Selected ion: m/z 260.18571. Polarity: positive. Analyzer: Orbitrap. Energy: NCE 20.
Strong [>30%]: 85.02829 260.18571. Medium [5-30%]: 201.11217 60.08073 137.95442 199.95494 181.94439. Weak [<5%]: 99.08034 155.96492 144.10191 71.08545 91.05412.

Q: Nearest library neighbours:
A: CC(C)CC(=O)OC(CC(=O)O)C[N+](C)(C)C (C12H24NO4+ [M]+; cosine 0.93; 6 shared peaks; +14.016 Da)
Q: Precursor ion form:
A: [M]+
Q: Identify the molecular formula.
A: C13H26NO4+
Q: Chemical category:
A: Fatty acid esters
Q: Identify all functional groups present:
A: carboxylic acid, ester, quaternary ammonium
Q: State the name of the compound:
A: (R)-3-CARBOXY-2-(HEXANOYLOXY)-N,N,N-TRIMETHYLPROPAN-1-AMINIUM
Q: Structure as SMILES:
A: CCCCCC(=O)OC(CC(=O)O)C[N+](C)(C)C
Q: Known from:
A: Homo sapiens
